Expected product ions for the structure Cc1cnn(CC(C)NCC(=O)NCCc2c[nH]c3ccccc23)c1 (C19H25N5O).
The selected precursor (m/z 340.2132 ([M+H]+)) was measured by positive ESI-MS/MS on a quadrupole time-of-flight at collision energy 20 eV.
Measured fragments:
115.0872/7 C5H11N2O+;
123.0921/2 C7H11N2+;
144.0813/23 C10H10N+;
152.1188/57 C8H14N3+;
161.1080/4 C10H13N2+;
180.1139/4 C9H14N3O+;
184.1124/2;
201.1393/3;
258.1608/57 C15H20N3O+;
340.2139/100 C19H26N5O+
